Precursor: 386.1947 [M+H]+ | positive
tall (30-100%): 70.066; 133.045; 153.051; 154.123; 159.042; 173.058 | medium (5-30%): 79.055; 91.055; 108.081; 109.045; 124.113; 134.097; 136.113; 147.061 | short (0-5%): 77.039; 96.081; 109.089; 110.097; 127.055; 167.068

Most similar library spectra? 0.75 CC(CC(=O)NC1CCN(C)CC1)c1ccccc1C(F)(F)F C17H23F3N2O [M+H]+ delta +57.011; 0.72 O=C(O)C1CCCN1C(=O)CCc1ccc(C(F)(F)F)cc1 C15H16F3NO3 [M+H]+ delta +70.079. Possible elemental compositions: C14H31N3O7S (-2.2 ppm), C20H26F3NO3 (+2.5 ppm), C10H24F5N7O3 (+3.5 ppm), C26H24FNO (+8.4 ppm), C16H29F2NO7 (-9.8 ppm); 64 CHNOPSFCl formulas within 10 ppm. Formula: C20H26F3NO3. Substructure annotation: amide; alcohol; benzene ring; pyrrolidine; trifluoromethyl. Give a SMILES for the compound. CC(CC(=O)N1CCCC1C1COCCC1O)c1ccccc1C(F)(F)F. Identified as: 1-[2-(4-hydroxyoxan-3-yl)pyrrolidin-1-yl]-3-[2-(trifluoromethyl)phenyl]butan-1-one. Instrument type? Bruker timsTOF Pro 2. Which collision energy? 60 eV. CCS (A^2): 180.7.
